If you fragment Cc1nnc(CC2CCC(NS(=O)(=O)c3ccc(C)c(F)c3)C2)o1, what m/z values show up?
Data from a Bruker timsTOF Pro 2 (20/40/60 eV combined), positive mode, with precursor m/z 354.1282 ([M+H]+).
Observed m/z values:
+++ [> 30 %]: m/z 165.103, 354.129 [C16H21FN3O3S+]
++ [5–30 %]: m/z 99.056 [C4H7N2O+], 109.046 [C7H6F+]
+ [≤ 5 %]: m/z 173.007 [C7H6FO2S+], 179.106
